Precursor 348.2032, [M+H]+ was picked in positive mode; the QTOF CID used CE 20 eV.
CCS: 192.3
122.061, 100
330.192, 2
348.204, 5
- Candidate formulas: C17H25N5O3 (+0.5 ppm), C15H27F2N5S (+1.2 ppm), C12H28F3N5OS (-2.1 ppm), C11H27F2N5O5 (-6.1 ppm); 23 CHNOPSFCl formulas within 10 ppm
- What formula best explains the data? C17H25N5O3
- Determine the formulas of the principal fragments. 122.061 C7H8NO+
- What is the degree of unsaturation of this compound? 8
- What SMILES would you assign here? Cc1c(C(=O)NCC2CC(c3nn(C)c(=O)n3C)CC2O)ccn1C
